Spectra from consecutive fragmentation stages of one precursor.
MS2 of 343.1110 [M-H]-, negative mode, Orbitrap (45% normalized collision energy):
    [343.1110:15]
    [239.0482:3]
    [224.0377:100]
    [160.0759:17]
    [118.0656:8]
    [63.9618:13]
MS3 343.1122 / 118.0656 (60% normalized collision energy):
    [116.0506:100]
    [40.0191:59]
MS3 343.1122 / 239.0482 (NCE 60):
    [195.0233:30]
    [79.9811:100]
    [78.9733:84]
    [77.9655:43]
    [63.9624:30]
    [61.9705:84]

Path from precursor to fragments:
C18H19N2O3S-, minus C10H11NO3S gives C8H8N-
C18H19N2O3S-, minus C8H8 gives C10H11N2O3S-
formula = C18H20N2O3S
smiles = CC(=O)N1CCc2cc(S(=O)(=O)NC(C)c3ccccc3)ccc21
name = 1-acetyl-N-(1-phenylethyl)-5-indolinesulfonamide
